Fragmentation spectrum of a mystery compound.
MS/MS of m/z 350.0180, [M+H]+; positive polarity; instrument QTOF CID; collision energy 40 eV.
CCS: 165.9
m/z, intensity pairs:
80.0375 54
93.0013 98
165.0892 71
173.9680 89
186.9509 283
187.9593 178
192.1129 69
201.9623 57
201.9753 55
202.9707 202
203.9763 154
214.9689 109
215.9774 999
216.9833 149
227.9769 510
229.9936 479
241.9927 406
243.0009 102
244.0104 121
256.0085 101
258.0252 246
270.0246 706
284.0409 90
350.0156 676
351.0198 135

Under [M+H]+, neutral M equals 350.0180 - 1.0073 = 349.0107 Da.
The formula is C11H16BrN3O3S (+3.3 ppm, RDBE 5).
Reading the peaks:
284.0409 C11H15BrN3O+, loss of H2O2S
270.0246 C10H13BrN3O+, loss of CH4O2S
258.0252 C9H13BrN3O+, loss of C2H4O2S
256.0085 C9H11BrN3O+, loss of C2H6O2S
229.9936 C7H9BrN3O+, loss of C4H8O2S
215.9774 C6H7BrN3O+, loss of C5H10O2S
187.9593 C5H5BrN2O+, loss of C6H12NO2S
186.9509 C5H4BrN2O+, loss of C6H13NO2S
93.0013 C2H5O2S+, loss of C9H12BrN3O
Bond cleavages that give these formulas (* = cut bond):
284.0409 *CCN(CC(C)C*)c1ncc(Br)c(OC)n1
187.9593 *c1ncc(Br)c(OC)n1
186.9509 *c1ncc(Br)c(OC)n1
Confirmed: COc1nc(N2CCS(=O)(=O)CC(C)C2)ncc1Br (C11H16BrN3O3S).
Spatial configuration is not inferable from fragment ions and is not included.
